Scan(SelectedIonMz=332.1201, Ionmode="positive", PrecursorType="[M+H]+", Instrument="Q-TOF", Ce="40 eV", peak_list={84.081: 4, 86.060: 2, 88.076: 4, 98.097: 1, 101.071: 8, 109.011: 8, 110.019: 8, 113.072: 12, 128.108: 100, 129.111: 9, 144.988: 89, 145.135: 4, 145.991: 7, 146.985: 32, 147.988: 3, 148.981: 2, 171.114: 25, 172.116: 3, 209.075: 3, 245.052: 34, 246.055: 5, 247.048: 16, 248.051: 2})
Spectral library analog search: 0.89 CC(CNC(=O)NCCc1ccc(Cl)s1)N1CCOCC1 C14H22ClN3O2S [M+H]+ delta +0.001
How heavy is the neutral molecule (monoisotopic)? 331.1121
Formulas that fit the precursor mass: C14H22ClN3O2S (+2.1 ppm), C13H27Cl2NO2S (-3.4 ppm), C13H19FN3O4P (+9.4 ppm); 59 CHNOPSFCl formulas within 10 ppm
Molecular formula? C14H22ClN3O2S
Structure, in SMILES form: C(=O)(NCCc1ccc(Cl)s1)NC(C)CN1CCOCC1
